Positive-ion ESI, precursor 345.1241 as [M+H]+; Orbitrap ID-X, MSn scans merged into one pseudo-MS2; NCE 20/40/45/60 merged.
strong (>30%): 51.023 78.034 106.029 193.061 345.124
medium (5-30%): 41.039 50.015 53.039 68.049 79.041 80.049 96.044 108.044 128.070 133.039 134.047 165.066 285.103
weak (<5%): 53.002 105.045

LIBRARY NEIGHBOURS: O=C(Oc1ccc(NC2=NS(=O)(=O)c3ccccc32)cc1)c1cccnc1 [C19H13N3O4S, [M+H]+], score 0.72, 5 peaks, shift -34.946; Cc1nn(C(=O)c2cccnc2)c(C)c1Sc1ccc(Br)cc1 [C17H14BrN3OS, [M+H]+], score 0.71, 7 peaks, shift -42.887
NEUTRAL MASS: 344.1172
FORMULA: C18H17FN2O4
SMILES: O(C)C(=O)C1CC(Oc2ccccc2F)CN1C(=O)c1cccnc1
